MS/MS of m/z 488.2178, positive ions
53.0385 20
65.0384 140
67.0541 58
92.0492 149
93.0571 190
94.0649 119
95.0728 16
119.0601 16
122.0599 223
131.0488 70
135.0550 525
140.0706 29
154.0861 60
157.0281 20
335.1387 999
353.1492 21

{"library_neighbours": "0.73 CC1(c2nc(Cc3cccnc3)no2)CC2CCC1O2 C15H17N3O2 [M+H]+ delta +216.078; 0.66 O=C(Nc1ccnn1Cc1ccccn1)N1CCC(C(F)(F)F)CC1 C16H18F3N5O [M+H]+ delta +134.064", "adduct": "[M+H]+", "formula": "C28H29N3O5", "fragments": "335.1387 C20H19N2O3+, 135.0550 C7H7N2O+, 122.0599 C7H8NO+", "smiles": "COC(=O)c1[nH]c(C)c(C(O)=C2C(=O)C(=O)N(Cc3cccnc3)C2c2ccc(C(C)C)cc2)c1C", "instrument": "Orbitrap ID-X, MSn scans merged into one pseudo-MS2", "collision_energy": "stepped or merged NCE 20/30/40/60"}
